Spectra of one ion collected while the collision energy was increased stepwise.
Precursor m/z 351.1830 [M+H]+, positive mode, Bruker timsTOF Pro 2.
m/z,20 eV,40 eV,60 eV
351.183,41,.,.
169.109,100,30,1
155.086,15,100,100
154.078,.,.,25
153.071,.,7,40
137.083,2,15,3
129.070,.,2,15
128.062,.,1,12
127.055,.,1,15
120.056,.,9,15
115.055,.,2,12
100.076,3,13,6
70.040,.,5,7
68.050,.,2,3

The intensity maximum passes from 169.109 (C7H13N4O+) at low energy to 155.086 (C12H11+) at high energy.
Provide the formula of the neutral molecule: C20H22N4O2. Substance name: 1-[(2S,4R)-4-methoxy-2-(1H-1,2,4-triazol-5-yl)pyrrolidin-1-yl]-2-(naphthalen-2-yl)propan-1-one. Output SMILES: COC1CC(c2ncn[nH]2)N(C(=O)C(C)c2ccc3ccccc3c2)C1.
